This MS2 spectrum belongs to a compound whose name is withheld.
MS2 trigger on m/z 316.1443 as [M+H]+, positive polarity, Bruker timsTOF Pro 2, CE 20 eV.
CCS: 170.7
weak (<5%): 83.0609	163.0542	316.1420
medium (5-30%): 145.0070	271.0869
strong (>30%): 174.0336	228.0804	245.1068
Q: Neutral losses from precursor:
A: C2H7N (dimethylamine or ethylamine) to 271.0869
Q: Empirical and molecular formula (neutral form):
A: C12H21N5O3S
Q: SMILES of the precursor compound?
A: CCNC(=O)NC1CCN(S(=O)(=O)c2cnn(C)c2)CC1
Q: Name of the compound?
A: 3-ethyl-1-{1-[(1-methyl-1H-pyrazol-4-yl)sulfonyl]piperidin-4-yl}urea
